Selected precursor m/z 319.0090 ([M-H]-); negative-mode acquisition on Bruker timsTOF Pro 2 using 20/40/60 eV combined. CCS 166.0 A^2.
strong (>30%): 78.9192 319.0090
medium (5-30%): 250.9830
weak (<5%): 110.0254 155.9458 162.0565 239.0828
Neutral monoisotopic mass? 320.0160. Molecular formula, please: C14H13BrN2O2. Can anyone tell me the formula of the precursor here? C14H12BrN2O2-. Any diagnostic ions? 78.9192 = bromide. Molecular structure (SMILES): O=C(NC(c1cncc(Br)c1)C1CC1)c1ccoc1.
